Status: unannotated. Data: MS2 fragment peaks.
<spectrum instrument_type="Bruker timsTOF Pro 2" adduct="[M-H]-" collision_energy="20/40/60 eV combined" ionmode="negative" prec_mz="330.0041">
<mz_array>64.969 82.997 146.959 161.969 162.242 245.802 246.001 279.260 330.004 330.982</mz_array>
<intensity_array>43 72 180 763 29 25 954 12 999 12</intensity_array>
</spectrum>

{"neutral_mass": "331.0104", "formula": "C13H14ClNO3S2", "smiles": "c1sccc1S(=O)(=O)NCc1ccc(Cl)cc1OCC"}
